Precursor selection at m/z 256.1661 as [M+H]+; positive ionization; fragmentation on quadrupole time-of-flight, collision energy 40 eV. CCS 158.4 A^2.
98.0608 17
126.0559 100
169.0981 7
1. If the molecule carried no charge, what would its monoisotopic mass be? 255.1583
2. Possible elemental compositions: C12H21N3O3 (+2.1 ppm), C7H22ClN7O (+5.4 ppm), C12H24ClF2N (+9.0 ppm); 7 CHNOPSFCl formulas within 10 ppm
3. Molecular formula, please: C12H21N3O3
4. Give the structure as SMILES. CC(C)NC(=O)CN(C)CCN1C(=O)CCC1=O
